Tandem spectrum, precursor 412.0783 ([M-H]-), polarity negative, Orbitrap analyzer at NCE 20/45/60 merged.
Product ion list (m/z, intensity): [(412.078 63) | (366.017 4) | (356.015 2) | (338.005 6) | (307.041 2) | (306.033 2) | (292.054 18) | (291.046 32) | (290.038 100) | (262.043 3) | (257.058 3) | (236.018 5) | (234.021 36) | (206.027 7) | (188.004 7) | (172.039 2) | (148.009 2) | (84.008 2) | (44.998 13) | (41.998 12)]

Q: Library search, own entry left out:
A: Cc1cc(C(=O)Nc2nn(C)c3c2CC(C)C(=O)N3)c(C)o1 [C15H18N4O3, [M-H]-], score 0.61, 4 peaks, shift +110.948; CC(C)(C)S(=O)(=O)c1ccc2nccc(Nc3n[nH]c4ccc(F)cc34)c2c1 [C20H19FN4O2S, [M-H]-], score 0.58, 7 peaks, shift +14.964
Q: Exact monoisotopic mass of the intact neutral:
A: 413.0868
Q: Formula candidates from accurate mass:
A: C12H17F6N3O4S (+2.9 ppm), C20H19N3O3S2 (-2.9 ppm), C12H18ClF6N5S (-4.8 ppm); 114 CHNOPSFCl formulas within 5 ppm
Q: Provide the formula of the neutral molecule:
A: C20H19N3O3S2
Q: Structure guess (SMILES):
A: Oc1cc2nccc(Nc3ccc4scnc4c3)c2cc1S(=O)(=O)C(C)(C)C
